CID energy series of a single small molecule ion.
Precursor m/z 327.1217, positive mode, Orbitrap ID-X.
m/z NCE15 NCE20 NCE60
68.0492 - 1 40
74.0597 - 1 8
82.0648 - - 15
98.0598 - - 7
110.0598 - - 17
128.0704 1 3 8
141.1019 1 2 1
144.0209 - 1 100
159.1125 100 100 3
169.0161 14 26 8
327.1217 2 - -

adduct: [M+H]+
fragments: 169.0161 C7H6ClN2O+; 159.1125 C7H15N2O2+; 110.0598 C6H8NO+; 82.0648 C5H8N+; 68.0492 C4H6N+
formula: C14H19ClN4O3
smiles: CNC(=O)CC1CN(C(=O)NCc2ncccc2Cl)CC1O
